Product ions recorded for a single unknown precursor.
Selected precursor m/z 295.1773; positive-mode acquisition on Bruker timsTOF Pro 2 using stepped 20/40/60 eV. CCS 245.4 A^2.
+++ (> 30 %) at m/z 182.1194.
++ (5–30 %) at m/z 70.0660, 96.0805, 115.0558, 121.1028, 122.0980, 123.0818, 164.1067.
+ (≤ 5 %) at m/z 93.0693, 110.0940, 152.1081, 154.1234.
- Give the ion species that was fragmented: [M+H]+
- Provide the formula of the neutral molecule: C14H22N4O3
- Please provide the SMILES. Cc1nonc1CNC(=O)N1CCC(C2CCOCC2)C1
